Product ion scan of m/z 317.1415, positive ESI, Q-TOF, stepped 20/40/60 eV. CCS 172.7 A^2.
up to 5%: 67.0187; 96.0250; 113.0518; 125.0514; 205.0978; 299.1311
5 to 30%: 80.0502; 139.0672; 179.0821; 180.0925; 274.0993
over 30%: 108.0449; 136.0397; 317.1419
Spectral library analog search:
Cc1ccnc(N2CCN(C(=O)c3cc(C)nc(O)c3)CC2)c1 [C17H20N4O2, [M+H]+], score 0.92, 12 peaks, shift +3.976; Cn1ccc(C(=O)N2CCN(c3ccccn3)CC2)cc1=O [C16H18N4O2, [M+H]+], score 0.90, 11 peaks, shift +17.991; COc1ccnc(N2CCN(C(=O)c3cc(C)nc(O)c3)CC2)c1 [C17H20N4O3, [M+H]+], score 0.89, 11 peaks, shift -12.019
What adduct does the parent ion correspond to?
[M+H]+
Candidate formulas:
C16H17FN4O2 (+2.1 ppm), C17H26Cl2O (-5.8 ppm), C11H15F3N8 (-9.3 ppm); 47 CHNOPSFCl formulas within 10 ppm
Formula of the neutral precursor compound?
C16H17FN4O2
Assign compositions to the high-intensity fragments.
180.0925 C9H11FN3+; 179.0821 C9H11N2O2+; 139.0672 C7H8FN2+; 136.0397 C7H6NO2+; 108.0449 C6H6NO+
Candidate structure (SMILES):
Cc1cc(C(=O)N2CCN(c3ncccc3F)CC2)cc(O)n1
